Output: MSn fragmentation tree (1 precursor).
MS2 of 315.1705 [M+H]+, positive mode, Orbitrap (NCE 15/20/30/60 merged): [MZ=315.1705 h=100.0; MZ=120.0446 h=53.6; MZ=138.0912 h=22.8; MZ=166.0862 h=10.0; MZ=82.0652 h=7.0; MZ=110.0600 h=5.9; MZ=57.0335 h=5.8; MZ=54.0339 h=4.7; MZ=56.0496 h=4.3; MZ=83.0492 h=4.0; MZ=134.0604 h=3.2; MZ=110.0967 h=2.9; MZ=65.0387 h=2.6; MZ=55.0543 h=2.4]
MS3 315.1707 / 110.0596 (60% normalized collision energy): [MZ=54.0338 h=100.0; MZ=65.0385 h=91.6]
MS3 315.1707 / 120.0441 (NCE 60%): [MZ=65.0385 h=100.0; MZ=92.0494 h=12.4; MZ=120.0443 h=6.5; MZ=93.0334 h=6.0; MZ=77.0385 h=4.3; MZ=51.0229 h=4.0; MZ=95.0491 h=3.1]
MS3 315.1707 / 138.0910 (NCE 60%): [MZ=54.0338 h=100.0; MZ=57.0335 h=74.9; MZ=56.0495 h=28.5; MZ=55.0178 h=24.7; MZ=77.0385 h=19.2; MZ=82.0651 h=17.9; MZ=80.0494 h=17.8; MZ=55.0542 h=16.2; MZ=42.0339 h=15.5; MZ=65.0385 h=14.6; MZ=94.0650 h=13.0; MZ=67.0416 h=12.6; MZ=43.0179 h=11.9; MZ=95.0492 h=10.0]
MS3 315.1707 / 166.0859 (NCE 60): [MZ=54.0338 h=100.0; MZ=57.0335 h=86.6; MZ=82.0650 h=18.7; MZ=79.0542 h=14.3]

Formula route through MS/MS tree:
C18H23N2O3+, minus C12H15NO2 gives C6H8NO+
C18H23N2O3+, minus C11H17NO2 gives C7H6NO+
C18H23N2O3+, minus C10H11NO2 gives C8H12NO+
C18H23N2O3+, minus C9H11NO gives C9H12NO2+
Formula	C18H22N2O3
Smiles	CCc1noc(CC)c1CC(=O)N1c2ccccc2OCC1C
